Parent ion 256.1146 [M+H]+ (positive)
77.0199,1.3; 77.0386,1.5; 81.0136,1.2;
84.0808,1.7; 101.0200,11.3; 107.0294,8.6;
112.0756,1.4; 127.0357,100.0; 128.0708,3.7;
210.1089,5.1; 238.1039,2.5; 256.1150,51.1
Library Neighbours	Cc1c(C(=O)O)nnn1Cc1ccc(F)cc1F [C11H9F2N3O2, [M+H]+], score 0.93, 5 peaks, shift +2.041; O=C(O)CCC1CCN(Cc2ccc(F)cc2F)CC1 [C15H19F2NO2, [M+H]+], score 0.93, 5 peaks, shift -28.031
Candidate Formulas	C8H21N3O2S2 (-0.8 ppm), C13H15F2NO2 (+0.9 ppm), C8H13N7O3 (-2.6 ppm), C16H17NS (-3.3 ppm), C8H18FN3O3S (+8.0 ppm); 16 CHNOPSFCl formulas within 10 ppm
Formula	C13H15F2NO2
Precursor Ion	C13H16F2NO2+
Fragments	210.1089 C12H14F2N+; 128.0708 C6H10NO2+; 127.0357 C7H5F2+; 107.0294 C7H4F+
Neutral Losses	CH2O2 (formic acid (or H2O + CO)) to 210.1089
Smiles	O=C(O)C1CCCN(Cc2cc(F)ccc2F)C1
Instrument	Bruker timsTOF Pro 2
Collision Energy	20/40/60 eV combined
Ccs	154.2
